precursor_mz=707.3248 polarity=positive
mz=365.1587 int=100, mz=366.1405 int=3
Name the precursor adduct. [2M+Na]+. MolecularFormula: C18H22N4O3. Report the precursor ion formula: C36H44N8NaO6+. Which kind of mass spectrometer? Bruker timsTOF Pro 2. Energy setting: 20 eV. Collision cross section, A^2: 252.7.
